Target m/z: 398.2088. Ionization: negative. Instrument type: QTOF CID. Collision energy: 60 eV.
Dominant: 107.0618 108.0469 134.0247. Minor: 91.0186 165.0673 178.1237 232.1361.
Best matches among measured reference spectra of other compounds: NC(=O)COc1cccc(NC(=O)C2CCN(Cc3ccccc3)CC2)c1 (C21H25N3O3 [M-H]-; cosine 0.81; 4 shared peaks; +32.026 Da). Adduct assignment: [M-H]-. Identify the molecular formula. C22H29N3O4. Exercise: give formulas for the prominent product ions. 232.1361 C14H18NO2-; 165.0673 C8H9N2O2-; 134.0247 C7H4NO2-; 108.0469 C6H6NO-. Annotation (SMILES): CC(NC(=O)C12CC3CC(CC(C3)C1)C2)C(=O)Nc1cccc(OCC(N)=O)c1.
